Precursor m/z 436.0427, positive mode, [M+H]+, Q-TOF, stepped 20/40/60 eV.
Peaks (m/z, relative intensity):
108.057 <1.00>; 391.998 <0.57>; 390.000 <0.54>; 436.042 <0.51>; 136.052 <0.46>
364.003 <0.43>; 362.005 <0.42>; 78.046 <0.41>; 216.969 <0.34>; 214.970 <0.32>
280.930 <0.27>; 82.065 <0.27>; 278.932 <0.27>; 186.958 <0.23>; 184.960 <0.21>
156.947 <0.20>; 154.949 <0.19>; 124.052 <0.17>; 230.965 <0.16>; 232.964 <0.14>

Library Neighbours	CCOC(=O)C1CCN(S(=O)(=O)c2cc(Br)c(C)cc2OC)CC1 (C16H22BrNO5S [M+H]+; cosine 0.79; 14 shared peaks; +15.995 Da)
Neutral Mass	435.0351
Formula	C16H22BrNO6S
Groups	ester; methoxy; sulfonamide; benzene ring; piperidine; aryl bromide
Smiles	CCOC(=O)C1CCN(S(=O)(=O)c2cc(OC)c(Br)cc2OC)CC1
